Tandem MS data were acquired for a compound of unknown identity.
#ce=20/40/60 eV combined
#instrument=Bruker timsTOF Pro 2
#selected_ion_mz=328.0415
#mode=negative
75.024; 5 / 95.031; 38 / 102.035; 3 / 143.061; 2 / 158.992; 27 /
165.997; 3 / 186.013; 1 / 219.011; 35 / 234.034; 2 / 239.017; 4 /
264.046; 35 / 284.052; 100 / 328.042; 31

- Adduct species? [M-H]-
- Elemental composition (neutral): C12H12FN3O5S
- Key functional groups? carboxylic acid; alcohol; aniline nitrogen; sulfonamide; benzene ring; pyrazole; aryl fluoride
- Report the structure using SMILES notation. O=C(O)c1ccc(S(=O)(=O)Nc2cnn(CCO)c2)c(F)c1
- Compound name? 3-fluoro-4-{[1-(2-hydroxyethyl)-1H-pyrazol-4-yl]sulfamoyl}benzoic acid
